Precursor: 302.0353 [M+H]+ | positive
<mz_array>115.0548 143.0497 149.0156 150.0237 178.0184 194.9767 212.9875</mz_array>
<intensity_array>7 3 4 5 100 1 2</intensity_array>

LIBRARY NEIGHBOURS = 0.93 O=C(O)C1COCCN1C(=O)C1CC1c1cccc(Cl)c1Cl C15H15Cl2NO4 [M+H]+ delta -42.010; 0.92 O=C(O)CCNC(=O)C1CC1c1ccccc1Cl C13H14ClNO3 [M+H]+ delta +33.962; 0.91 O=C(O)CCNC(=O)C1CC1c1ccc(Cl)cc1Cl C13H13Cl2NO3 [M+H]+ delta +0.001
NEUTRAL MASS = 301.0272
CANDIDATE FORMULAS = C7H10F3N5OS2 (+0.5 ppm), C7H10F2N3O6P (+1.6 ppm), C13H13Cl2NO3 (+2.6 ppm), C10H9F2N5S2 (+4.3 ppm); 60 CHNOPSFCl formulas within 10 ppm
FORMULA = C13H13Cl2NO3
FRAGMENTS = 150.0237 C9H7Cl+, 149.0156 C9H6Cl+, 115.0548 C9H7+
RDBE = 7
SMILES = O=C(O)CCNC(=O)C1CC1c1cccc(Cl)c1Cl
INSTRUMENT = Bruker timsTOF Pro 2
COLLISION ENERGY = 40 eV
CCS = 165.8
